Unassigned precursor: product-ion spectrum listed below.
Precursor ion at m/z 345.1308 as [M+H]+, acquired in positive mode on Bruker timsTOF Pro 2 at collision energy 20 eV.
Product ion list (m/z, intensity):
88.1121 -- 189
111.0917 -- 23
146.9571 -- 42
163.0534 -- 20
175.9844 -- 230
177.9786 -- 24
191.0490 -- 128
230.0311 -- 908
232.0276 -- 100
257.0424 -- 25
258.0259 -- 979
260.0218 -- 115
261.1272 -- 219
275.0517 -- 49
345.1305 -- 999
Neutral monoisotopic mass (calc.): 344.1228
Molecular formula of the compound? C15H24N2O3S2
Translate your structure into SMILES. CCC(CC)NC(=O)C1CCN(S(=O)(=O)c2cccs2)CC1
